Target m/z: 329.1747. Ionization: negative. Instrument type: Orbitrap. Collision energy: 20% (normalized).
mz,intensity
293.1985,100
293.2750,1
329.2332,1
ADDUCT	[M+Cl]-
NEUTRAL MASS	294.2056
FORMULA	C15H26N4O2
FRAGMENTS	293.1985 C15H25N4O2-
RDBE	5
SMILES	C(CC)(CC)(CNC(=O)C1(Cc2cn[nH]n2)CCC1)OC
